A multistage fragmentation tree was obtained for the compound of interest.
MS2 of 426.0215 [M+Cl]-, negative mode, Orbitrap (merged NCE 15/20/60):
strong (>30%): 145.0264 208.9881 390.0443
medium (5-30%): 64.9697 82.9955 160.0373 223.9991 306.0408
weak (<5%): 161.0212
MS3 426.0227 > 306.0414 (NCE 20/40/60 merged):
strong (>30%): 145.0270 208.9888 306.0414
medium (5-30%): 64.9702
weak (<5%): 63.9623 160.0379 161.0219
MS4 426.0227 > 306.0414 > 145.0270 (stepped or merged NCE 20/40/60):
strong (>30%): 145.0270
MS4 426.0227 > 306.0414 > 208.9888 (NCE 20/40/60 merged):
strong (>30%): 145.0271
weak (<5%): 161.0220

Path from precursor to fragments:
C16H16ClF3NO3S2- -(C4H5ClS)-> C12H11F3NO3S- -(C5H7NO3S)-> C7H4F3-
C16H16ClF3NO3S2- -(C4H5ClS)-> C12H11F3NO3S- -(C5H7NO)-> C7H4F3O2S-
Q: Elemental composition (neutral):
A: C16H16F3NO3S2
Q: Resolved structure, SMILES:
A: O=S(=O)(NCC(O)(c1cccs1)C1CC1)c1cccc(C(F)(F)F)c1
